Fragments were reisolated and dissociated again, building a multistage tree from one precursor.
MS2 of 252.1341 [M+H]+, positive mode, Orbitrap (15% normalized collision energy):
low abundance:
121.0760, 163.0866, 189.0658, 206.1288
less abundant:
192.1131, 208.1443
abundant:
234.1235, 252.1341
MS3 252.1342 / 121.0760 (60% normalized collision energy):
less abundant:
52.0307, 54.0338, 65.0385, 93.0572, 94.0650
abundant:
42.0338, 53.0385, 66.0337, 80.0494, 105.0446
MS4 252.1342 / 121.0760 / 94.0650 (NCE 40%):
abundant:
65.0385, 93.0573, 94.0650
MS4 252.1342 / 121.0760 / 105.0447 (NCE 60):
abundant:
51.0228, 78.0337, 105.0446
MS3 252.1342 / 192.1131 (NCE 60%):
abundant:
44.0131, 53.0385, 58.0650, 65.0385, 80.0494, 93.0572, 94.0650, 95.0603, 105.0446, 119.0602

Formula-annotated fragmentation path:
C12H18N3O3+, minus C5H9NO3 gives C7H9N2+, minus CHN gives C6H8N+
C12H18N3O3+, minus C5H9NO3 gives C7H9N2+, minus CH4 gives C6H5N2+
C12H18N3O3+, minus C2H4O2 gives C10H14N3O+
Q: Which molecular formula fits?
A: C12H17N3O3
Q: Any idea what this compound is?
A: 1-ethyl-2-(1-methyl-1H-pyrazol-4-yl)-6-oxopiperidine-3-carboxylic acid
Q: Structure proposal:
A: CCN1C(=O)CCC(C(=O)O)C1c1cnn(C)c1
